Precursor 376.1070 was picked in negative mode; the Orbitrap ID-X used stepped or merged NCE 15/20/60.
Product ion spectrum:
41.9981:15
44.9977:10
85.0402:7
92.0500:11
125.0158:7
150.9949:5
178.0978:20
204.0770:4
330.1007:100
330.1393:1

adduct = [M+HCOO]-
neutral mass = 331.1088
precursor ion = C18H19ClN3O4-
fragments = 330.1007 C17H17ClN3O2-; 204.0770 C10H10N3O2-; 178.0978 C9H12N3O-; 150.9949 C8H4ClO-; 125.0158 C7H6Cl-; 92.0500 C6H6N-; 85.0402 C3H5N2O-; 41.9981 CNO-
neutral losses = CH2O2 (formic acid from the adduct) to 330.1007
diagnostic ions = 41.9981 = cyanate
formula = C17H18ClN3O2
rdbe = 10
groups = amide, benzene ring, pyridine, aryl chloride
smiles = c1nc(C)ccc1C(=O)NCCNC(=O)Cc1ccc(Cl)cc1
